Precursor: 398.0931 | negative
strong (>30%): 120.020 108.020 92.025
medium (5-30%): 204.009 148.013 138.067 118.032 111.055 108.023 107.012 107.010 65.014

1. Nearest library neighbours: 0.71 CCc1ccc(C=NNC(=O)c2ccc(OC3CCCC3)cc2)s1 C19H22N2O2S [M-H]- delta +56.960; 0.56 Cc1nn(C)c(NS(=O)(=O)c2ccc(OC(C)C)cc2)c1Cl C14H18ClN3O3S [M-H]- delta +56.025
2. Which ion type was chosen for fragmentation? [M-H]-
3. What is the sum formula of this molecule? C18H17N5O4S
4. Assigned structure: CN(C)C(=O)Cn1cc(NC(=O)c2cnc(-c3ccc4c(c3)OCO4)s2)cn1
5. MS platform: Bruker timsTOF Pro 2
6. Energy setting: 60 eV
7. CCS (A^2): 204.9
